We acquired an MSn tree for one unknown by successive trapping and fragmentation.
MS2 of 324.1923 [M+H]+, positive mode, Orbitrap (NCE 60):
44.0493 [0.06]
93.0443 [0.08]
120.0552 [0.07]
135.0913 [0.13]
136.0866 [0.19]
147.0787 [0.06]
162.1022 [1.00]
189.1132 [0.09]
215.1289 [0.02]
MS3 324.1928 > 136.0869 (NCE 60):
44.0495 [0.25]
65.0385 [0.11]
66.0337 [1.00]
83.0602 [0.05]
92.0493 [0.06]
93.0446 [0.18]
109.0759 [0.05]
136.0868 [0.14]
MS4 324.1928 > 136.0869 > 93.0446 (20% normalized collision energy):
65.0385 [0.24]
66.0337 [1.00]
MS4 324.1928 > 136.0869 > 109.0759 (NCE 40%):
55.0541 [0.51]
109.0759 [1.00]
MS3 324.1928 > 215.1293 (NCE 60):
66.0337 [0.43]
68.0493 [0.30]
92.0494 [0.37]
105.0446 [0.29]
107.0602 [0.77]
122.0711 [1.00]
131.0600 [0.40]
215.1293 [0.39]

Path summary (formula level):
C17H22N7+ -(C10H12N4)-> C7H10N3+ -(C2H5N)-> C5H5N2+
C17H22N7+ -(C10H12N4)-> C7H10N3+ -(CHN)-> C6H9N2+
C17H22N7+ -(C5H7N3)-> C12H15N4+
FORMULA	C17H21N7
SMILES	Cc1cc(N2CCN(c3ncncc3C)CC2)n2nc(C)cc2n1
